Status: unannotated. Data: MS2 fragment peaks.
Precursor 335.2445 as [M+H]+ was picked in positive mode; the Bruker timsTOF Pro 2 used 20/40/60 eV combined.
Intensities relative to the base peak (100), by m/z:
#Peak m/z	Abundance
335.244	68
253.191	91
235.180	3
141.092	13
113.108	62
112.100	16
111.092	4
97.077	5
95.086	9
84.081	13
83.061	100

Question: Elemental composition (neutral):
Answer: C18H30N4O2
Question: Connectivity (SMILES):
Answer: CCC1CC(C(=O)N2CCN(CC)C(c3nccn3C)C2)CCO1
